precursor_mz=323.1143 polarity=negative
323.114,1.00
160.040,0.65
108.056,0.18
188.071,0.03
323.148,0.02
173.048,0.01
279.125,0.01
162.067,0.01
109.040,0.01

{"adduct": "[M-H]-", "formula": "C17H16N4O3", "fragments": "188.071 C11H10NO2-, 160.040 C9H6NO2-, 108.056 C5H6N3-", "smiles": "Cc1ccc2c(c1)C(=O)N(C(C)C(=O)Nc1ccnc(C)n1)C2=O", "instrument": "Orbitrap ID-X", "collision_energy": "NCE 20"}
